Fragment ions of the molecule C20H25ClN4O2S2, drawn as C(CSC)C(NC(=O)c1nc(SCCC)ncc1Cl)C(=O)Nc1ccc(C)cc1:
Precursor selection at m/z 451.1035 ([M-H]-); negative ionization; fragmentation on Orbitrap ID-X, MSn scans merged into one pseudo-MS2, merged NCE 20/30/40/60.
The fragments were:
41.9982=31 <CNO->
46.9957=29 <CH3S->
61.9703=17
63.9621=15
78.9730=29
79.9808=19
82.0294=30
106.0658=44 <C7H8N->
155.0163=16
170.0272=100
215.0814=21
263.0842=86
